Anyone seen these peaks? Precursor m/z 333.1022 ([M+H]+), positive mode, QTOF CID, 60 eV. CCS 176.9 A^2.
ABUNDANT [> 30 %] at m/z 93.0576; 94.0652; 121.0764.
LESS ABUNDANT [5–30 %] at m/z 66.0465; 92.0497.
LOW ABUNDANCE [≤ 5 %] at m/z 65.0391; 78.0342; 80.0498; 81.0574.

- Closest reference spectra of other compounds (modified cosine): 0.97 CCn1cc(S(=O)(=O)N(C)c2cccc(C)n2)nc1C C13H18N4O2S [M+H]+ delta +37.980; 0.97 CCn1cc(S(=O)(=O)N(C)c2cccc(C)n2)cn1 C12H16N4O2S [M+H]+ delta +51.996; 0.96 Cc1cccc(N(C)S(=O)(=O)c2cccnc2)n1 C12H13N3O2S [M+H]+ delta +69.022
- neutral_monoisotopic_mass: 332.0943
- Formulas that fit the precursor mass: C14H24Cl2F2S (+1.6 ppm), C15H16N4O3S (+1.8 ppm), C14H18ClFN2O4 (+3.0 ppm), C12H14F2N4O5 (+5.1 ppm), C8H19ClFN6O3P (+6.2 ppm); 82 CHNOPSFCl formulas within 10 ppm
- Formula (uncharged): C15H16N4O3S
- Proposed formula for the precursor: C15H17N4O3S+
- MS2 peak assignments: 121.0764 C7H9N2+, 94.0652 C6H8N+, 93.0576 C6H7N+, 92.0497 C6H6N+, 80.0498 C5H6N+
- Predicted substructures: sulfonamide, pyridine
- Any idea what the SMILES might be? CCc1noc2ncc(S(=O)(=O)N(C)c3cccc(C)n3)cc12
- Structure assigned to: 3-ethyl-N-methyl-N-(6-methylpyridin-2-yl)-[1,2]oxazolo[5,4-b]pyridine-5-sulfonamide
